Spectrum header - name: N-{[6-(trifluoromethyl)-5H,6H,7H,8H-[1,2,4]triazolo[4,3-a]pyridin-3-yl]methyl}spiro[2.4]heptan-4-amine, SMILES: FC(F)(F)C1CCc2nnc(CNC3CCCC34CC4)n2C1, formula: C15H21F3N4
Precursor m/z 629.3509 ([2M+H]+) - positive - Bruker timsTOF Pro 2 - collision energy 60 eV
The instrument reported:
abundant (>30%): 192.075 [C7H9F3N3+]; 204.077; 221.102 [C8H12F3N4+]
less abundant (5-30%): 95.084 [C7H11+]; 315.182 [C15H22F3N4+]
low abundance (<5%): 286.150 [C14H19F3N3+]
